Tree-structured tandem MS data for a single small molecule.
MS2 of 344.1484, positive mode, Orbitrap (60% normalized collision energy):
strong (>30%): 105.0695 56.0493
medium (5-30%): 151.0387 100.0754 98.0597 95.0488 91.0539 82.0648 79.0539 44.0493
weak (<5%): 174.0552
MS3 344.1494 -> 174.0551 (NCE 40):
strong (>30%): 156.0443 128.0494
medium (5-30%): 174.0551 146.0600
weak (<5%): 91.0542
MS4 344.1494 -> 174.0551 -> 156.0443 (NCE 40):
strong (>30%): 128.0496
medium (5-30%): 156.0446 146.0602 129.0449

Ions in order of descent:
C19H22NO5+ -(C9H14O3)-> C10H8NO2+ -(H2O)-> C10H6NO+
ADDUCT	[M+H]+
FORMULA	C19H21NO5
SMILES	O=C(O)c1ccc(OCC(O)CN2CCOc3ccccc3C2)cc1
